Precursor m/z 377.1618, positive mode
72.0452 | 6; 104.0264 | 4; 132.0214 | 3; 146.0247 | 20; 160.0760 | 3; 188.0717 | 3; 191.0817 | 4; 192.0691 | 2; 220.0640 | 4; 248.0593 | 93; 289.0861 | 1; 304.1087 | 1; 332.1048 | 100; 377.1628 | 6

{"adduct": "[M+H]+", "formula": "C21H20N4O3", "smiles": "CN(C)C(=O)c1ccc(-c2noc(-c3ccc(C(=O)NC4CC4)cc3)n2)cc1", "instrument": "Bruker timsTOF Pro 2", "collision_energy": "40 eV", "ccs": "206.7"}
